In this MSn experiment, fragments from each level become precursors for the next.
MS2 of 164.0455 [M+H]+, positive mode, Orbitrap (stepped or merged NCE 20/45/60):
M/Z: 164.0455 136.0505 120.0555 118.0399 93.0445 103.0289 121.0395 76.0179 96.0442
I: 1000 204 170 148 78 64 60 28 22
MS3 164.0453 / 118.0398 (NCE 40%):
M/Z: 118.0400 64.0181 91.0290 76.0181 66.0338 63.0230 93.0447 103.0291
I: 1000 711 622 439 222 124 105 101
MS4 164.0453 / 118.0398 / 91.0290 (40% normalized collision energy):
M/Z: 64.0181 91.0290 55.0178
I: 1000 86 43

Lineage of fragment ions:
C7H6N3O2+, minus CH2O2 gives C6H4N3+, minus CHN gives C5H3N2+
FORMULA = C7H5N3O2
NAME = 3H-IMIDAZO[4,5-B]PYRIDINE-6-CARBOXYLIC ACID
SMILES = C(=O)(O)c1cnc2nc[nH]c2c1
